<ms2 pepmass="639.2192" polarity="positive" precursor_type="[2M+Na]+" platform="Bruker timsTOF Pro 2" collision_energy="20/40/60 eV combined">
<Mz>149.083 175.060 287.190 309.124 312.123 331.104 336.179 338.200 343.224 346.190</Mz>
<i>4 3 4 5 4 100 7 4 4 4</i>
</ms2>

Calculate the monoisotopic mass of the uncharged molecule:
308.1152
Formula:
C13H17ClN6O
Give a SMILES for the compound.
CC(C)c1ncc(Cl)c(C(=O)NC(C)(C)c2nnc[nH]2)n1
